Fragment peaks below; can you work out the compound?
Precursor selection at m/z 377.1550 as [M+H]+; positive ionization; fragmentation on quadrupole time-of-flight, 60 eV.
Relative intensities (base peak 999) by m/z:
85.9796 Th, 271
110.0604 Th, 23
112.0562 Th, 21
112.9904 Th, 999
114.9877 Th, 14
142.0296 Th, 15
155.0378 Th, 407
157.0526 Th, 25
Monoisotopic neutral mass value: 376.1466
Elemental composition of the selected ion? C19H23ClFN4O+
Major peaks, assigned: 112.9904 C4H2ClN2+
What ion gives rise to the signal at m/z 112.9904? C4H2ClN2+
Identify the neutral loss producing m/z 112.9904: C15H21FN2O
Top-ranked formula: C19H22ClFN4O
Unsaturation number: 10
Substructures: amide, aniline nitrogen, benzene ring, piperidine, pyrimidine, aryl fluoride, aryl chloride
Enter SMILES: CC(C)c1ncc(Cl)c(C(=O)N2CCC(Nc3ccc(F)cc3)CC2)n1
